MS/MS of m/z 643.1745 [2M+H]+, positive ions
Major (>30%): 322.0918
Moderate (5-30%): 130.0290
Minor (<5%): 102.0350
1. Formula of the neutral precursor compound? C14H10F3N5O
2. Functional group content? amide; nitrile; benzene ring; trifluoromethyl
3. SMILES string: n1nc(C(F)(F)F)n2c1CN(C(=O)c1cccc(C#N)c1)CC2
4. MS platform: Bruker timsTOF Pro 2
5. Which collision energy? stepped 20/40/60 eV
6. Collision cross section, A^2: 219.8
